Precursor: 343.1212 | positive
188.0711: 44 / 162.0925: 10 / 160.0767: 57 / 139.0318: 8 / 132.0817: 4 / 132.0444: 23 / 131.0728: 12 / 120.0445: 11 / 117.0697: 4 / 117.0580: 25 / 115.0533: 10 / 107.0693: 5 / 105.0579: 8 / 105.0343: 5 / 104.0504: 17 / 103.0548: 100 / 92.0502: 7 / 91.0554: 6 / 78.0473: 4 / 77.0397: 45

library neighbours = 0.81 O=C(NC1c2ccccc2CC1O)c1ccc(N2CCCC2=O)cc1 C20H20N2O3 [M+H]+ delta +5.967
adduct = [M+H]+
neutral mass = 342.1135
formula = C19H19ClN2O2
diagnostic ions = 77.0397 = phenyl
rdbe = 11
groups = amide, lactam, benzene ring, aryl chloride
smiles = c1(Cl)cccc(CCNC(=O)c2ccc(N3CCCC3=O)cc2)c1
instrument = Bruker timsTOF Pro 2
collision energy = 60 eV
ccs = 185.4
